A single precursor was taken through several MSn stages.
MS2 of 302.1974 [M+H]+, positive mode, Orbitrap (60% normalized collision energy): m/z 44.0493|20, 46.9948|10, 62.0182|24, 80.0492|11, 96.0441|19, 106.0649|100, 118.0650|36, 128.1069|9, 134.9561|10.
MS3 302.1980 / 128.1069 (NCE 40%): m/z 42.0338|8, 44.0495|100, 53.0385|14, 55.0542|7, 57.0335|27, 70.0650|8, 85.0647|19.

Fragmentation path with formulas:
C16H24N5O+, minus C9H10N4 gives C7H14NO+
What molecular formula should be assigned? C16H23N5O
Identify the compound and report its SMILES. C1CN(Cc2cn(CCc3ccccn3)nn2)CCC1OC
